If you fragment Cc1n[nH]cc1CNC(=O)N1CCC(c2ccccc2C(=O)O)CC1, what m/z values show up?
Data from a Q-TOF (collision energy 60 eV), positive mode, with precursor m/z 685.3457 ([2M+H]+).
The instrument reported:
'83.061' '0.553' C4H7N2+,
'95.061' '0.088' C5H7N2+,
'145.102' '0.103' C11H13+,
'171.081' '0.163' C12H11O+,
'188.108' '0.215' C12H14NO+,
'206.119' '0.135' C12H16NO2+,
'232.097' '1.000' C13H14NO3+
CCS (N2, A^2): 247.5
